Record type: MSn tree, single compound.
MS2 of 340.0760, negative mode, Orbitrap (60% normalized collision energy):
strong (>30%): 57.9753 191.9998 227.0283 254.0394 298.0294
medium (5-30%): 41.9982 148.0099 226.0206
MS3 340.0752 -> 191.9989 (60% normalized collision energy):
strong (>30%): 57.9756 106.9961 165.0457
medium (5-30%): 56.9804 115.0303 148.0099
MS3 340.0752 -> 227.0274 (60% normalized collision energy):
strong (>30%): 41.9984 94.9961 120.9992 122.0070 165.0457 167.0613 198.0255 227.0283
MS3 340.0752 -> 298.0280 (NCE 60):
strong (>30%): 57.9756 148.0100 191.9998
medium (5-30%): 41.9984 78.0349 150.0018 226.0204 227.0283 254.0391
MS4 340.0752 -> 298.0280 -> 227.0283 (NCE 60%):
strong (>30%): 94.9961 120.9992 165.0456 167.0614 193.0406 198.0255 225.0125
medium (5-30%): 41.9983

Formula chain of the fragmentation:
C17H14N3O3S- -(C9H10NO)-> C8H4N2O2S-
C17H14N3O3S- -(C5H7NO2)-> C12H7N2OS-
C17H14N3O3S- -(C3H6)-> C14H8N3O3S- -(C2HNO2)-> C12H7N2OS-
Adduct	[M-H]-
Formula	C17H15N3O3S
Smiles	CC(C)OC(=O)c1ccc2nc(NC(=O)c3cccnc3)sc2c1
